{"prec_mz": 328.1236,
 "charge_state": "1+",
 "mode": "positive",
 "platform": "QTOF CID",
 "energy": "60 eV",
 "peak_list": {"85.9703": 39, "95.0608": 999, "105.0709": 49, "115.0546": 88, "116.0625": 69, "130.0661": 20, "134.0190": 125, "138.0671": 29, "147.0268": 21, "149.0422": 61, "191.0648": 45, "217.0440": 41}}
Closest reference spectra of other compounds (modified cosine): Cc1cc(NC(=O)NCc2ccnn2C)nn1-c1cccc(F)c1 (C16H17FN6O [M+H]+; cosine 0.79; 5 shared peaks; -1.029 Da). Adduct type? [M+H]+. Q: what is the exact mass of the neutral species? 327.1154. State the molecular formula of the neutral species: C16H17N5OS. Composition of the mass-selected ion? C16H18N5OS+. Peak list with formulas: 217.0440 C11H9N2OS+; 191.0648 C10H11N2S+; 95.0608 C5H7N2+. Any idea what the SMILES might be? Cc1ccccc1-c1cnc(NC(=O)NCc2nccn2C)s1.
